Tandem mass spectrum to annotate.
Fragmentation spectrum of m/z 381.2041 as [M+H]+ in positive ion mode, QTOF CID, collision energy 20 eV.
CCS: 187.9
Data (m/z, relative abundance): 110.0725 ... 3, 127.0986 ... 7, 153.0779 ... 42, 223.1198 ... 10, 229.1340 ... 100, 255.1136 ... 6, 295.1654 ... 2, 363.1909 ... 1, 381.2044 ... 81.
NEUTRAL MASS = 380.1961
PRECURSOR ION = C20H25N6O2+
FRAGMENTS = 255.1136 C15H15N2O2+, 229.1340 C14H17N2O+, 223.1198 C10H15N4O2+, 153.0779 C6H9N4O+, 127.0986 C5H11N4+
FORMULA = C20H24N6O2
GROUPS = amide, benzene ring, pyrazole
SMILES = Cc1nc(CCNC(=O)C2CCOC2c2ccnn2-c2ccccc2C)n[nH]1
